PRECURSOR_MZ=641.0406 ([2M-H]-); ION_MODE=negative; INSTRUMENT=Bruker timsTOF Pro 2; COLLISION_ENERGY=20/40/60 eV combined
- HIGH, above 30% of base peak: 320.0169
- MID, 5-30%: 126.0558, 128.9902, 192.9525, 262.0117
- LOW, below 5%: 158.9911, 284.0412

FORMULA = C12H13ClFNO4S
FRAGMENTS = 320.0169 C12H12ClFNO4S-, 126.0558 C6H8NO2-
SMILES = O=C(O)CN(C1CCC1)S(=O)(=O)c1ccc(F)cc1Cl
